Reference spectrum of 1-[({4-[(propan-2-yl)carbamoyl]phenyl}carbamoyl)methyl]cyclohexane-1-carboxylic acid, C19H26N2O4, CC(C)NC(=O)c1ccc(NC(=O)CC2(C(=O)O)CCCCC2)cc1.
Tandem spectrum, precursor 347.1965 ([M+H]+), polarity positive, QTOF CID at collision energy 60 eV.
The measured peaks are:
146.0239,179 C8H4NO2+; 120.0450,1000 C7H6NO+; 107.0608,240 C6H7N2+; 94.0658,296 C6H8N+; 92.0498,377 C6H6N+; 81.0700,379 C6H9+; 79.0544,139 C6H7+; 77.0387,173 C6H5+
Ion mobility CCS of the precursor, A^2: 194.0
